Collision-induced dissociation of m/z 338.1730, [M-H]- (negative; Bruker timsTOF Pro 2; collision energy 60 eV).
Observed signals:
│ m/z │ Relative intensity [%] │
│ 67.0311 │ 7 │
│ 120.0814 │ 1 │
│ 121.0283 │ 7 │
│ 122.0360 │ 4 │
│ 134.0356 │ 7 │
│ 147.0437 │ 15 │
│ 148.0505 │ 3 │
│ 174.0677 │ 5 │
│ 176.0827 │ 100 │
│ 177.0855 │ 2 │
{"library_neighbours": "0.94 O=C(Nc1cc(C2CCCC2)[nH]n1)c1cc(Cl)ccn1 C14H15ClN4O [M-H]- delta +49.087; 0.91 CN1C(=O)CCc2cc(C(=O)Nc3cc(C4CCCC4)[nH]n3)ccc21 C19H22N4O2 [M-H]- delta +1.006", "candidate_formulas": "C17H21N7O (-1.4 ppm), C14H27F2N3O2S (+3.2 ppm), C15H26N5O2P (-6.3 ppm), C19H27F2NS (-8.7 ppm); 32 CHNOPSFCl formulas within 10 ppm", "formula": "C17H21N7O", "fragments": "176.0827 C9H10N3O-; 174.0677 C9H8N3O-; 134.0356 C6H4N3O-; 122.0360 C5H4N3O-; 67.0311 C3H3N2-", "rdbe": "11", "groups": "amide; pyrazole", "smiles": "O=C(Nc1cc(C2CCCC2)[nH]n1)c1ccn(CCn2cccn2)n1"}
